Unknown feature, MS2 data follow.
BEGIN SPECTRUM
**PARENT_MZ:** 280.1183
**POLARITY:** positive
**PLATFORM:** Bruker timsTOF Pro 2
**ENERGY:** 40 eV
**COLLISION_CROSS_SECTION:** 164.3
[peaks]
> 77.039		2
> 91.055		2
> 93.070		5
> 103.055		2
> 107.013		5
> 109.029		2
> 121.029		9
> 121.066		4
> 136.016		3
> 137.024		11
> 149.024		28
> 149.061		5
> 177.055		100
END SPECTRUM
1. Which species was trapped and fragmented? [M+H]+
2. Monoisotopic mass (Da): 279.1107
3. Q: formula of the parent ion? C14H18NO5+
4. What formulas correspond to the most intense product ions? 177.055 C10H9O3+, 149.061 C9H9O2+, 149.024 C8H5O3+, 137.024 C7H5O3+, 121.066 C8H9O+, 121.029 C7H5O2+, 107.013 C6H3O2+, 93.070 C7H9+
5. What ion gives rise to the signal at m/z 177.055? C10H9O3+
6. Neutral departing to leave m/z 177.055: C4H9NO2
7. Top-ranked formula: C14H17NO5
8. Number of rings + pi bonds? 7
9. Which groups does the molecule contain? ester; amide; methoxy; benzene ring
10. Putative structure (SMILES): COC(=O)CCNC(=O)c1ccc2c(c1)OCCCO2
